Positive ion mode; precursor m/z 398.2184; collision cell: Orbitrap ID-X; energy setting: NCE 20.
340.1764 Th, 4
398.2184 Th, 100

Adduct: [M+H]+
Formula: C21H27N5O3
Fragments: 340.1764 C18H22N5O2+
Smiles: CC1CN(c2ccc(NC(=O)c3ccc(N4CCOCC4)nc3)cn2)CC(C)O1
